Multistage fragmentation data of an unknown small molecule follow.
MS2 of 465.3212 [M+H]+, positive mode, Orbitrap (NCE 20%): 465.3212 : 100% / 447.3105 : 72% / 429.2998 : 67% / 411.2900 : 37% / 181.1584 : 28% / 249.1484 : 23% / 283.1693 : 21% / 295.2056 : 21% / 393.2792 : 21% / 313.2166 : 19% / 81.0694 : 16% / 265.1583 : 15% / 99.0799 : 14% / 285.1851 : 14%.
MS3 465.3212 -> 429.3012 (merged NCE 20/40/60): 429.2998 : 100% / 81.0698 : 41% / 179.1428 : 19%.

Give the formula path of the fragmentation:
C27H45O6+ -(H4O2)-> C27H41O4+
formula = C27H44O6
np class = Terpenoids / Steroids
name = Ponasterone A
smiles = CC(C)CCC(O)C(C)(O)C1CCC2(O)C3=CC(=O)C4CC(O)C(O)CC4(C)C3CCC12C
